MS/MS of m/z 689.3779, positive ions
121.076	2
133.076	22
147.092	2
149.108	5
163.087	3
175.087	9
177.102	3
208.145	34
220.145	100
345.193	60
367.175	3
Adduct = [2M+H]+
Formula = C18H24N4O3
Groups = amide, lactam, furan, pyrazole
Smiles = CCN1C(=O)CCC(CNC(=O)c2occc2C)C1c1cnn(C)c1
Name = N-{[(2S,3R)-1-ethyl-2-(1-methyl-1H-pyrazol-4-yl)-6-oxopiperidin-3-yl]methyl}-3-methylfuran-2-carboxamide
Instrument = Bruker timsTOF Pro 2
Collision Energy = 20/40/60 eV combined
Ccs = 271.0
